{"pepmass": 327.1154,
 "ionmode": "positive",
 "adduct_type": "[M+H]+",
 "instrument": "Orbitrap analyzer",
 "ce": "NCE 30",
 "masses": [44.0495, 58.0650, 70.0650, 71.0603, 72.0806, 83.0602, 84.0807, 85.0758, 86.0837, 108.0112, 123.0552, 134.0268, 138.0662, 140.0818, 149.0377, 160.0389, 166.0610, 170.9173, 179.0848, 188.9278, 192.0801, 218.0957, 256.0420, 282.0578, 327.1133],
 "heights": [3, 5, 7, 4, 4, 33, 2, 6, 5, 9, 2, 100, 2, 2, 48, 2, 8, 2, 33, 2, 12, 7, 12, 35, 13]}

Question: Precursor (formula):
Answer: C10H23N4O4S2+
Question: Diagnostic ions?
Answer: 70.0650 = pyrrolinium (proline/pyrrolidine immonium)
Question: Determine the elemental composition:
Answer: C10H22N4O4S2
Question: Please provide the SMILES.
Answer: CN(C)S(=O)(=O)N1CCN(S(=O)(=O)N2CCCC2)CC1
